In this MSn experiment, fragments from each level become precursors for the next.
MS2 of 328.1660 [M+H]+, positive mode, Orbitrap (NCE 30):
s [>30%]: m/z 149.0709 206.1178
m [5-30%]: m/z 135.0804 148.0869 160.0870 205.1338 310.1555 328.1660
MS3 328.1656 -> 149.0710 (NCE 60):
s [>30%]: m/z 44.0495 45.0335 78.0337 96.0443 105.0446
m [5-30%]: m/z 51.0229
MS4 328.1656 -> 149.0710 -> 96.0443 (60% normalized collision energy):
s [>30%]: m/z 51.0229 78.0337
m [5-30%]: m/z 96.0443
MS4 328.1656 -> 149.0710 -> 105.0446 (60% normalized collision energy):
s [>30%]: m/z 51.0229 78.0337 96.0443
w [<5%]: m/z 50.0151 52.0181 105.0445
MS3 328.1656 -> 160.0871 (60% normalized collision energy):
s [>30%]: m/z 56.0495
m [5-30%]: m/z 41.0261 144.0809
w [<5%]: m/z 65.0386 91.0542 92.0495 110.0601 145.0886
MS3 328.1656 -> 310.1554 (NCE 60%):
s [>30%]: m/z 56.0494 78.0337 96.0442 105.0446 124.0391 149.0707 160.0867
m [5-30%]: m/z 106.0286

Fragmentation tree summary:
C18H22N3O3+ -(C10H13NO2)-> C8H9N2O+ -(C3H3N)-> C5H6NO+
C18H22N3O3+ -(C10H13NO2)-> C8H9N2O+ -(C2H4O)-> C6H5N2+
C18H22N3O3+ -(C9H12O3)-> C9H10N3+
C18H22N3O3+ -(H2O)-> C18H20N3O2+
{"formula": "C18H21N3O3", "smiles": "Cc1ccc(OCC(=O)NCCNC(=O)c2ccccn2)cc1C"}
